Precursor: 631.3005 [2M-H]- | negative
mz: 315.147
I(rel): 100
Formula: C16H20N4O3
Fragments: 315.147 C16H19N4O3-
Rdbe: 9
Instrument: Bruker timsTOF Pro 2
Collision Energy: 20 eV
Ccs: 241.8
